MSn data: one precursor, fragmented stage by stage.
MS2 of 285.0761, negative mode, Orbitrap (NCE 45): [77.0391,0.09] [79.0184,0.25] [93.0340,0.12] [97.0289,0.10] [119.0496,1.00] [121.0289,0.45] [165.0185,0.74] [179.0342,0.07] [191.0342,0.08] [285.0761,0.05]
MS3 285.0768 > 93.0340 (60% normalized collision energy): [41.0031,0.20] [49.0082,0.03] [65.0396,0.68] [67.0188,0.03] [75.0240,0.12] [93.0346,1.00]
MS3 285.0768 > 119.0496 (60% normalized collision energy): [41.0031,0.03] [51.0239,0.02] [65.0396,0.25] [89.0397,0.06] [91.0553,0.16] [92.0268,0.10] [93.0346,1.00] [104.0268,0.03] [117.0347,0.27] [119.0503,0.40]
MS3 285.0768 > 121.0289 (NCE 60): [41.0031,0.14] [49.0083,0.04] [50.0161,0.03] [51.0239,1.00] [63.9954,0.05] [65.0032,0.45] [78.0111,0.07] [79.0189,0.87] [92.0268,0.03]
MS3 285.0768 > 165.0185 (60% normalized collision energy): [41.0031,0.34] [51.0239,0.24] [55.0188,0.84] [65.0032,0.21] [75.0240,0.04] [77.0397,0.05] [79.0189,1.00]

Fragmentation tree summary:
C16H13O5- -(C10H8O4)-> C6H5O-
C16H13O5- -(C8H6O4)-> C8H7O-
C16H13O5- -(C9H8O3)-> C7H5O2-
C16H13O5- -(C8H8O)-> C8H5O4-
Note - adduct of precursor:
[M-H]-
Give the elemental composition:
C16H14O5
Structural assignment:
Cc1c(O)cc2c(c1O)C(=O)CC(c1ccc(O)cc1)O2
Identify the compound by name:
Poriol
